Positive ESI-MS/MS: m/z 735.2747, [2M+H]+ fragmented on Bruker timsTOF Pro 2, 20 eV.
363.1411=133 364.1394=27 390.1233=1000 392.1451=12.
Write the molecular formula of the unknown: C20H18FN3O3
Parent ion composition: C40H37F2N6O6+
